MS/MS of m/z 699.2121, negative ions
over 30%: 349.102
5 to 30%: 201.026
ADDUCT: [2M-H]-
FORMULA: C15H13F3N6O
RDBE: 11
INSTRUMENT: Bruker timsTOF Pro 2
COLLISION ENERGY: 60 eV
CCS: 245.6
